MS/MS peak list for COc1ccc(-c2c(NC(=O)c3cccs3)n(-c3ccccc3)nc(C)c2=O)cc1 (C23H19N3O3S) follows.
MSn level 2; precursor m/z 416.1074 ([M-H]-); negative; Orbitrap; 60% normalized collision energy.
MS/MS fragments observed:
41.998 ... 26 <CNO->
82.995 ... 538 <C4H3S->
130.029 ... 444
132.021 ... 54
207.068 ... 1000
241.019 ... 269
256.042 ... 28
